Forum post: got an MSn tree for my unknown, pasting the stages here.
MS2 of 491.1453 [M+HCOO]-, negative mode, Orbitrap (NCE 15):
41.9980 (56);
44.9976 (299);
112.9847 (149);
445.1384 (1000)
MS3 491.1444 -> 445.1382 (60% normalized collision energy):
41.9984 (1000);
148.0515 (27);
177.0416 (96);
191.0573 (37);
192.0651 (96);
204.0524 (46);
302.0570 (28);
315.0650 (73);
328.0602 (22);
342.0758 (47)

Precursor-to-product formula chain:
C21H24ClN6O6- -(CH2O2)-> C20H22ClN6O4-
Neutral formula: C20H23ClN6O4
Proposed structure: Cn1c(=O)n(Cc2ccc(Cl)cc2)c(=O)c2c1nc(CN1CCOCC1)n2CC(N)=O
